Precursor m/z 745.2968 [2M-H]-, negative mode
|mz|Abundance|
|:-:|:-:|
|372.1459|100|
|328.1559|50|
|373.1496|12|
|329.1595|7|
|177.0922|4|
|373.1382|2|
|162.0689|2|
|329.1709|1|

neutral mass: 373.1525
formula: C20H23NO6
precursor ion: C40H45N2O12-
fragments: 372.1459 C20H22NO6-; 328.1559 C19H22NO4-; 177.0922 C11H13O2-
rdbe: 10
smiles: COc1cc2c(cc1OC)C(CC(=O)O)N(C(=O)c1cc(C)oc1C)CC2
instrument: Bruker timsTOF Pro 2
collision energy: 40 eV
ccs: 274.6
